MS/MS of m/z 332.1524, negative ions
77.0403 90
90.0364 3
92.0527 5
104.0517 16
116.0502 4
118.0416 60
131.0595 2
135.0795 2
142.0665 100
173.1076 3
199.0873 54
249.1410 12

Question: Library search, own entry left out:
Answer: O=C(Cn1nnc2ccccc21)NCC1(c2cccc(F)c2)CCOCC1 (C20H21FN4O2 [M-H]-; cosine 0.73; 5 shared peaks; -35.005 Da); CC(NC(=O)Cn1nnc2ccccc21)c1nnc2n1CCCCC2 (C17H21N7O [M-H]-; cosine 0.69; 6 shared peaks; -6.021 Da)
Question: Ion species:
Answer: [M-H]-
Question: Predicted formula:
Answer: C19H19N5O
Question: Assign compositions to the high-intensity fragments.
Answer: 199.0873 C12H11N2O-, 142.0665 C10H8N-, 118.0416 C6H4N3-, 116.0502 C8H6N-
Question: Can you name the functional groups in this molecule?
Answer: amide, benzene ring, indole
Question: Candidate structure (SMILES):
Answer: O=C(Cn1nnc2ccccc21)NCCCc1c[nH]c2ccccc12
Question: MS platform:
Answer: Bruker timsTOF Pro 2
Question: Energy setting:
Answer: 40 eV
Question: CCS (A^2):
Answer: 176.2
